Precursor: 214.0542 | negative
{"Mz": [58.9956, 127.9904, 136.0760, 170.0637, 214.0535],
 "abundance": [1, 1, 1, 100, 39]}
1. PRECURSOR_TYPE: [M-H]-
2. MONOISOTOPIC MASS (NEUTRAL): 215.0616
3. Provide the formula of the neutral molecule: C9H13NO3S
4. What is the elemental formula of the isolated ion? C9H12NO3S-
5. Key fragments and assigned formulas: 170.0637 C8H12NOS-
6. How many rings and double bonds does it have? 4
7. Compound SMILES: O=C(O)C1CSC2(CCCC2)C(=O)N1
8. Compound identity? (8S)-10-OXO-6-THIA-9-AZASPIRO[4.5]DECANE-8-CARBOXYLIC ACID
9. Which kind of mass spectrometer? Orbitrap ID-X
10. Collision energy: NCE 20
